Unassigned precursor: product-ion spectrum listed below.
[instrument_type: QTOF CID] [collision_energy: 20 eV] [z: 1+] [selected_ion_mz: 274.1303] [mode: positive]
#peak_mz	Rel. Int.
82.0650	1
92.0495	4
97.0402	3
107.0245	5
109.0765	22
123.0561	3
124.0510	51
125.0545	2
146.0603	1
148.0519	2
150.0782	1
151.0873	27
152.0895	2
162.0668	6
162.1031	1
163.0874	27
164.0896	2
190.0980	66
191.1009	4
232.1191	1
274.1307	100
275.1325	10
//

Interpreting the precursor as [M+H]+ gives M = 274.1303 - 1.0073, i.e. 273.1230 Da.
Against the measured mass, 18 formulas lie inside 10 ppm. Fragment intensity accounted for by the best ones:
C13H15N5O2 +1.6 ppm, 92%
C10H16FN5O3 -2.5 ppm, 68%
C11H20N3O3P -4.4 ppm, 62%
C8H16ClN9 +4.8 ppm, 92%
C6H20FN7S2 +9.0 ppm, 79%
C13H15N5O2 or C8H16ClN9? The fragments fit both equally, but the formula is C13H15N5O2 (+1.6 ppm, RDBE 9).
Assign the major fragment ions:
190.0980 C10H12N3O+, loss of C3H4N2O
162.0668 C8H8N3O+, loss of C5H8N2O
151.0873 C8H11N2O+, loss of C5H5N3O
124.0510 C5H6N3O+, loss of C8H10N2O
109.0765 C6H9N2+, loss of C7H7N3O2
107.0245 C5H3N2O+, loss of C8H13N3O
92.0495 C6H6N+, loss of C7H10N4O2
Annotated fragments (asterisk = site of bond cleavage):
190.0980 *C(C)(NC(=O)c1cncnc1)C1CC1
151.0873 *C(C)(c1noc(C)n1)C1CC1
124.0510 *NC(=O)c1cncnc1
107.0245 *C(=O)c1cncnc1
Verdict: c1ncc(C(=O)NC(C)(c2noc(C)n2)C2CC2)cn1 (formula C13H15N5O2).
